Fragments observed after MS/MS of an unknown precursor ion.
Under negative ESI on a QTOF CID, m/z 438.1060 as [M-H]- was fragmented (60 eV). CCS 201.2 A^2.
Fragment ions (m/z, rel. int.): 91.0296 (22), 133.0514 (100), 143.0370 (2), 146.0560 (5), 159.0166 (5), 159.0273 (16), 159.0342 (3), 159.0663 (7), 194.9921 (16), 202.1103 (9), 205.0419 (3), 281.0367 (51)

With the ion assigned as [M-H]-, the free molecule has mass 438.1060 + 1.0073 = 439.1133.
Neutral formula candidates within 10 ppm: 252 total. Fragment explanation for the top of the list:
C17H17F3N7O2P -0.2 ppm, 100%
C13H22F4N3O7P +0.3 ppm, 99%
C19H23FN3O4PS +0.4 ppm, 100%
C18H17ClF3N7O -0.6 ppm, 100%
C13H23ClN7O6P -0.7 ppm, 100%
Fragment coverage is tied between C18H17ClF3N7O and C17H17F3N7O2P; the assignment is C18H17ClF3N7O (-0.6 ppm, RDBE 12).
Fragments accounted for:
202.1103 C10H12N5-, loss of C8H4ClF3N2O
159.0166 C6H2F3N2-, loss of C12H14ClN5O
133.0514 C6H5N4-, loss of C12H11ClF3N3O
91.0296 C5H3N2-, loss of C13H13ClF3N5O
Assign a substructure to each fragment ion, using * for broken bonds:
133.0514 *c1nc2nccc(C)n2n1
Annotation: Cc1ccnc2nc(C(=O)N3CCCN(c4ncc(C(F)(F)F)cc4Cl)CC3)nn12, C18H17ClF3N7O
